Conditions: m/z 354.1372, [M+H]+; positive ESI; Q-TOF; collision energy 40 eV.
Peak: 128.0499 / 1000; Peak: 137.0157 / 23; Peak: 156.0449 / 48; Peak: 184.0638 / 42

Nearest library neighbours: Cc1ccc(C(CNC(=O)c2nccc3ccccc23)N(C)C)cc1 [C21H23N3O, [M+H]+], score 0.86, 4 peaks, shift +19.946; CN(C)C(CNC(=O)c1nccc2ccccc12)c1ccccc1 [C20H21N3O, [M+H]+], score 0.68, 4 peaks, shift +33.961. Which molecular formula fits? C20H20ClN3O. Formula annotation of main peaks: 156.0449 C10H6NO+, 128.0499 C9H6N+. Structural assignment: C(CNC(=O)c1nccc2ccccc12)(c1ccccc1Cl)N(C)C.
